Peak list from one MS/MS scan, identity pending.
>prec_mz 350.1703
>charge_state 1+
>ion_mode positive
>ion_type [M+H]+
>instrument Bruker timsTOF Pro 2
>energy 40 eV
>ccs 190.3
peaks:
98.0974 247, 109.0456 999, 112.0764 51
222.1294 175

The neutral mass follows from [M+H]+ as 350.1703 - 1.0073 = 349.1630 Da.
My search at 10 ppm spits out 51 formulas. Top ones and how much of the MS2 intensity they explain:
C18H24FN3OS +1.8 ppm, 100%
C10H20FN9O4 +2.3 ppm, 100%
C15H22F3N3O3 +4.9 ppm, 100%
C10H20F5N7O -5.5 ppm, 100%
C20H22F3NO -6.7 ppm, 100%
Fragment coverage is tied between C18H24FN3OS and C10H20FN9O4; the assignment is C18H24FN3OS (+1.8 ppm, RDBE 8).
The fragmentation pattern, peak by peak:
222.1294 C13H17FNO+, loss of C5H8N2S
112.0764 C6H10NO+, loss of C12H15FN2S
109.0456 C7H6F+, loss of C11H19N3OS; fluorobenzyl
98.0974 C6H12N+, loss of C12H13FN2OS
Solution: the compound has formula C18H24FN3OS and SMILES CC(C)c1nnc(CN2CCC(OCc3ccccc3F)CC2)s1.
